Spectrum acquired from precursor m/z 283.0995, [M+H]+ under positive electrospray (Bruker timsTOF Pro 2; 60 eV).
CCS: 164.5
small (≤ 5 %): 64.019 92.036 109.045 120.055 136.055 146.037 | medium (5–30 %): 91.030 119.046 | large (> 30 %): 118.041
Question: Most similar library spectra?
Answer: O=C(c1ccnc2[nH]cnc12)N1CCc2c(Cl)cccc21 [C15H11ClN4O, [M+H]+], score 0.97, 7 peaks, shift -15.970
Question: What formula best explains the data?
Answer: C15H11FN4O
Question: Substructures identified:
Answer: amide, benzene ring, pyridine, imidazole, aryl fluoride
Question: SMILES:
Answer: O=C(c1ccnc2nc[nH]c12)N1CCc2ccc(F)cc21
